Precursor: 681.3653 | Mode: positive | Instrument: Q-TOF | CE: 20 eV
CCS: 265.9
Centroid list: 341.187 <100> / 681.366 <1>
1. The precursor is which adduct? [2M+H]+
2. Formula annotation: C20H24N2O3
